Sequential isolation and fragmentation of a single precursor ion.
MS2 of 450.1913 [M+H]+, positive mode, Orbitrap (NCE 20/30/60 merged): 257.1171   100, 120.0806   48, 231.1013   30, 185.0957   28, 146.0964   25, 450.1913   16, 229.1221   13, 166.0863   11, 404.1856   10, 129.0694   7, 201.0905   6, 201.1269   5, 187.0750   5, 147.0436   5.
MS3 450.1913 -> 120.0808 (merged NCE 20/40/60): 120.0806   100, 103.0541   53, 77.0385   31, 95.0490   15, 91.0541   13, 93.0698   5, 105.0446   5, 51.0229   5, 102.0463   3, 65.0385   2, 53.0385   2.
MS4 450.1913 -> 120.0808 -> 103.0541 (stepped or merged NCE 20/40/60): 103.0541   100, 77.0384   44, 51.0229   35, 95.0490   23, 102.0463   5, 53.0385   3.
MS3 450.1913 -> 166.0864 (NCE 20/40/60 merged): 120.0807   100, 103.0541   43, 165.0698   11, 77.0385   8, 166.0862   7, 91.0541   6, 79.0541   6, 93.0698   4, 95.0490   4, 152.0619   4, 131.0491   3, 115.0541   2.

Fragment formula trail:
C26H28NO6+ -(C18H18O6)-> C8H10N+ -(H3N)-> C8H7+
C26H28NO6+ -(C17H16O4)-> C9H12NO2+
Which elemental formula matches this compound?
C26H27NO6
Class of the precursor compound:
Organic acids and derivatives > Carboxylic acids and derivatives > Amino acids, peptides, and analogues
SMILES:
Cc1c(OC(C)C(=O)NC(Cc2ccccc2)C(=O)O)ccc2c3c(c(=O)oc12)CCCC3
